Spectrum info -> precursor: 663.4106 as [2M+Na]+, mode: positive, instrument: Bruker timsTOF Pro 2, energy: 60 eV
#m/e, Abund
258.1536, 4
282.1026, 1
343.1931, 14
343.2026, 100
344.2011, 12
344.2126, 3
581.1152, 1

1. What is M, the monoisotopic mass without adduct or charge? 320.2100
2. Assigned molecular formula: C18H28N2O3
